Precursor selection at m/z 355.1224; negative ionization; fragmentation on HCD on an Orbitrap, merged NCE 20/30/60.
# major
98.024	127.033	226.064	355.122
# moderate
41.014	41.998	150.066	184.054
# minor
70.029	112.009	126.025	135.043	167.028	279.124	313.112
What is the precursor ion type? [M-H]-. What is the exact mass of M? 356.1307. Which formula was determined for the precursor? C18H19N4O2S-. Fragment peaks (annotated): 226.064 C9H12N3O2S-, 184.054 C7H10N3OS-, 127.033 C5H7N2S-, 112.009 C4H4N2S-, 98.024 C4H4NO2-, 70.029 C3H4NO-, 41.998 CNO-. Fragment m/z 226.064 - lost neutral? C9H7N. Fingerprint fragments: 41.998 = cyanate. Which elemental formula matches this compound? C18H20N4O2S. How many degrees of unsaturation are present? 11. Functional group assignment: amide; benzene ring; indole; thiazole. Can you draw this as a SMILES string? CC(=O)NC(Cc1c[nH]c2ccccc12)C(=O)Nc1nc(C)c(C)s1.
